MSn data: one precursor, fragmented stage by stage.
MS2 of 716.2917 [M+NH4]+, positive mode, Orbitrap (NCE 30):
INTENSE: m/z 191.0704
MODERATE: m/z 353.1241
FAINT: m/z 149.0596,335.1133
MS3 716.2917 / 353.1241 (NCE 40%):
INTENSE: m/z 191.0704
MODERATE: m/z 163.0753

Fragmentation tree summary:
C36H46NO14+, minus C19H25NO6 gives C17H21O8+
FORMULA: C36H42O14
SMILES: COc1ccc(C=CC(=O)OCC2OC(OC(CCc3ccc(O)c(O)c3)CC(=O)CCc3ccc(O)c(O)c3)C(O)C(O)C2O)cc1OC
